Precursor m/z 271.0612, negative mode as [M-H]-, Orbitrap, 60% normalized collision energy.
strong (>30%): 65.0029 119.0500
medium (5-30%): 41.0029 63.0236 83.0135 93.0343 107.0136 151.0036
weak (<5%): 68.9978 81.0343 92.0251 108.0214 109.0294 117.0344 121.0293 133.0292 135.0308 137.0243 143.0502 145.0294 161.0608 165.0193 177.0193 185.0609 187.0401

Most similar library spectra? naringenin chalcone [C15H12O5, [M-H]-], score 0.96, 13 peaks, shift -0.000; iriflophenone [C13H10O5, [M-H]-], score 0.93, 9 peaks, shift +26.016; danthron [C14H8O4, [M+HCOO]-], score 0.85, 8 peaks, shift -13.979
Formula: C15H12O5
What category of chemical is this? Flavonoids / Flavans
Compound: naringenin
What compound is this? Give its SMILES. O=C1CC(c2ccc(O)cc2)Oc2cc(O)cc(O)c21
Found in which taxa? Solanum lycopersicum, Prunus persica, Prunus avium, Helichrysum arenarium and 168 more
